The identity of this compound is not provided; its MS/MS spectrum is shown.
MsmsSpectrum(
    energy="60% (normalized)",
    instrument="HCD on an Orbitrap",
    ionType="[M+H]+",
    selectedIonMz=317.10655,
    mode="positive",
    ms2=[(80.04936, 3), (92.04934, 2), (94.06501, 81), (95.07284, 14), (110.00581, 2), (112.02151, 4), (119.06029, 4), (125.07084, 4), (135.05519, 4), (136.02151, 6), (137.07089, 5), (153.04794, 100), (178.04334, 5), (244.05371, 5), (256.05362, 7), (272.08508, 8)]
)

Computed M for [M+H]+: 317.10655 - 1.0073 = 316.0993
Candidates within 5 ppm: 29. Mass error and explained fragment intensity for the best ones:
C15H16N4O2S -0.4 ppm, 100%
C14H18ClFN2O3 +0.9 ppm, 93%
C10H17ClN8S +2.3 ppm, 92%
A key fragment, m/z 136.02151, matches C7H6NS+ derived from C15H16N4O2S and has no counterpart in C14H18ClFN2O3.
Fragment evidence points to C15H16N4O2S; deviation -0.4 ppm, 10 rings plus double bonds.
Annotated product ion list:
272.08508 C14H14N3OS+, loss of formamide (or NH3 + CO) (CH3NO)
256.05362 C13H10N3OS+, loss of C2H7NO
153.04794 C7H9N2S+, loss of C8H8N2O2
137.07089 C7H9N2O+, loss of C8H8N2OS
136.02151 C7H6NS+, loss of C8H11N3O2
95.07284 C6H9N+, loss of C9H8N3O2S
94.06501 C6H8N+, loss of C9H9N3O2S
Annotated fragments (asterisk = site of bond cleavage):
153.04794 *CSc1nc(C)cc(C)n1
137.07089 *Nc1oc(C)c(C)c1C#N
Annotated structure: N-(3-cyano-4,5-dimethyl-2-furyl)-2-[(4,6-dimethyl-2-pyrimidinyl)sulfanyl]acetamide (C15H16N4O2S), Cc1cc(C)nc(SCC(=O)Nc2oc(C)c(C)c2C#N)n1
